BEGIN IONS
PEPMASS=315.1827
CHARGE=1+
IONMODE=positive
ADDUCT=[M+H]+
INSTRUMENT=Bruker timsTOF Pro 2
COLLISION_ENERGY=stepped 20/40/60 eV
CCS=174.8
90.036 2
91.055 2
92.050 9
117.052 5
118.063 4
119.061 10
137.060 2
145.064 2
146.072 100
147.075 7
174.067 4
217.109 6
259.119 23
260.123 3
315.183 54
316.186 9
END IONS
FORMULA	C17H22N4O2
SMILES	Cc1cnc2c(cnn2CC(=O)N2CCOCC2CC2CC2)c1
